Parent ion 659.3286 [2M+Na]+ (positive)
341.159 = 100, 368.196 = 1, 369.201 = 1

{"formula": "C16H22N4O3", "precursor_ion": "C32H44N8NaO6+", "instrument": "Bruker timsTOF Pro 2", "collision_energy": "40 eV", "ccs": "248.7"}
